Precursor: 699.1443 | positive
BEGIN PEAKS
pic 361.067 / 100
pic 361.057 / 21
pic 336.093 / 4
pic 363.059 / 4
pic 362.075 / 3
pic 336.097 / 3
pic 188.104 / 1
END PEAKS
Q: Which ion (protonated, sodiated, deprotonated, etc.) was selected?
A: [2M+Na]+
Q: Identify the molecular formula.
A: C15H18N2O3S2
Q: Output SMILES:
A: CCc1nc(CCNC(=O)c2ccc(S(C)(=O)=O)cc2)cs1
Q: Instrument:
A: Bruker timsTOF Pro 2
Q: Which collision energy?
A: 40 eV
Q: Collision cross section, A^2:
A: 256.2
